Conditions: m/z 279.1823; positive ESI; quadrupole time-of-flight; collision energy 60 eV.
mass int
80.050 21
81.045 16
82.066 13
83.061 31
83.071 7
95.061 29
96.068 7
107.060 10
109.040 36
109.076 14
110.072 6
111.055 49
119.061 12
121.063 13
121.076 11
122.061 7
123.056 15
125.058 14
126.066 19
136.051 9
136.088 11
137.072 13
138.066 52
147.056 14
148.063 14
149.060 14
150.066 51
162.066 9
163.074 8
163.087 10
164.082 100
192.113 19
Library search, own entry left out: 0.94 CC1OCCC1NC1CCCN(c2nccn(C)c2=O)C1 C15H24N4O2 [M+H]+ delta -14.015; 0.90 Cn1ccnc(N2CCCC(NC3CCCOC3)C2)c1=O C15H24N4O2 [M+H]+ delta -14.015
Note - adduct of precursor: [M+H]+
State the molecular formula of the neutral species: C14H22N4O2
Assign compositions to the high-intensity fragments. 164.082 C8H10N3O+; 150.066 C7H8N3O+; 138.066 C6H8N3O+; 111.055 C5H7N2O+; 109.040 C5H5N2O+; 95.061 C5H7N2+; 83.061 C4H7N2+; 80.050 C5H6N+
Interpret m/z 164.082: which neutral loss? C6H13NO
Hydrogen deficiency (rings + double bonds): 6
Tentative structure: Cn1ccnc(N2CCCC(NC3CCOC3)C2)c1=O
Name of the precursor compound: 1-methyl-3-{3-[(oxolan-3-yl)amino]piperidin-1-yl}-1,2-dihydropyrazin-2-one
